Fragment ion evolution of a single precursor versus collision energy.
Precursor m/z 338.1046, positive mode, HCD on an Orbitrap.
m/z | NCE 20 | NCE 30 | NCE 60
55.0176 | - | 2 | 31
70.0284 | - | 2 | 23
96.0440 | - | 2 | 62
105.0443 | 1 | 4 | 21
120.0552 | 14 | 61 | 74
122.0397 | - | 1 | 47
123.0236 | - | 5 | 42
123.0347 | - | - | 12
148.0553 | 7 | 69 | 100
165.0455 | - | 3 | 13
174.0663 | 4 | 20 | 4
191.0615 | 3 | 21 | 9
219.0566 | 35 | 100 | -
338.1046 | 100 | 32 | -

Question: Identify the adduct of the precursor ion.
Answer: [M+H]+
Question: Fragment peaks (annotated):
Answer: 191.0615 C10H8FN2O+; 174.0663 C9H8N3O+; 165.0455 C8H6FN2O+; 120.0552 C6H6N3+
Question: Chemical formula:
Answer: C17H12FN5O2
Question: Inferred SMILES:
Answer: Fc1ccccc1-c1nnc(CCc2nc(-c3ccccn3)no2)o1
